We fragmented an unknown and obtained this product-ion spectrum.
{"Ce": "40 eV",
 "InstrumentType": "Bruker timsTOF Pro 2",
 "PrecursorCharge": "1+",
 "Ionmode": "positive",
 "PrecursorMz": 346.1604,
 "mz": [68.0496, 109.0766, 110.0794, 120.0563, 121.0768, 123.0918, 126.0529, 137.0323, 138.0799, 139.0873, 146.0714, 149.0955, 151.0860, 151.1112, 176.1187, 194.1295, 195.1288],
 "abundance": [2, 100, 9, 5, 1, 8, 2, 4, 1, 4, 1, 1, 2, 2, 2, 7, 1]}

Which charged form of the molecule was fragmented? [M+H]+. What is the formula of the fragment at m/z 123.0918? C7H11N2+. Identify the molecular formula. C13H18F3N7O. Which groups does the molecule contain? tertiary amine; morpholine; pyrazole; trifluoromethyl. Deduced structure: Cc1n[nH]c(C)c1C1COCCN1Cc1nnnn1CC(F)(F)F. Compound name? 3-(3,5-dimethyl-1H-pyrazol-4-yl)-4-{[1-(2,2,2-trifluoroethyl)-1H-1,2,3,4-tetrazol-5-yl]methyl}morpholine.
